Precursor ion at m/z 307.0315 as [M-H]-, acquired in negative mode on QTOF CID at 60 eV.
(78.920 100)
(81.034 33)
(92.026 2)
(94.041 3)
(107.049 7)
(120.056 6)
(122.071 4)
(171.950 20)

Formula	C11H13BrN6
Smiles	Brc1cnc(N2CCCC(c3nnc[nH]3)C2)nc1
